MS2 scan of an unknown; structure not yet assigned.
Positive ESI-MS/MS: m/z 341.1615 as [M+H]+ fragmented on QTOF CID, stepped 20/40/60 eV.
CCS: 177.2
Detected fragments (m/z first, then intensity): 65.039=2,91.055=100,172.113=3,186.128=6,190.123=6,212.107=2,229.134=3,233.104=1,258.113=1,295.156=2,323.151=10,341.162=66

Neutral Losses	H2O (water) to 323.151
Formula	C18H20N4O3
Smiles	OC1(Cc2nc(-c3ccon3)no2)CCCN(Cc2ccccc2)C1
Name	1-benzyl-3-{[3-(1,2-oxazol-3-yl)-1,2,4-oxadiazol-5-yl]methyl}piperidin-3-ol
